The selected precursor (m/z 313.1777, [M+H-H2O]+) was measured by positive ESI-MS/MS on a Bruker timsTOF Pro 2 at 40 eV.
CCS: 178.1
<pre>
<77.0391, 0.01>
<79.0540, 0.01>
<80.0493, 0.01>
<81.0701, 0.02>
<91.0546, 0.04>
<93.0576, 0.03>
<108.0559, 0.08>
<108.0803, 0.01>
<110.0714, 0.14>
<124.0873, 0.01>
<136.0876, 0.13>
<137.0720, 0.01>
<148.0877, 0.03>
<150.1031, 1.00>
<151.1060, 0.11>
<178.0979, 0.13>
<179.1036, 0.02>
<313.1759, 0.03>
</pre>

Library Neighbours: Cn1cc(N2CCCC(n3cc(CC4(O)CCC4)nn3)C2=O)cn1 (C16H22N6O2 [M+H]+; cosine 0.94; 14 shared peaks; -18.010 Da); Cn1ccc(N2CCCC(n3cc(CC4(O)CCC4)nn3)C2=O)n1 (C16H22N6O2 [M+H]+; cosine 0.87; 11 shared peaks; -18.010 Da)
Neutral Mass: 330.1804
Candidate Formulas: C16H22N6O2 (+1.7 ppm), C21H27FS (-2.3 ppm), C12H28ClFN4O3 (-7.3 ppm), C16H24F6 (+8.4 ppm), C13H26N6O2S (-8.5 ppm); 38 CHNOPSFCl formulas within 10 ppm
Formula: C16H22N6O2
Fragments: 178.0979 C9H12N3O+, 150.1031 C8H12N3+, 136.0876 C7H10N3+, 110.0714 C5H8N3+, 108.0559 C5H6N3+
Smiles: C(O)(Cc1cn(C2CCCN(c3cnn(C)c3)C2=O)nn1)C1CC1
Name: 3-[4-(2-cyclopropyl-2-hydroxyethyl)-1H-1,2,3-triazol-1-yl]-1-(1-methyl-1H-pyrazol-4-yl)piperidin-2-one
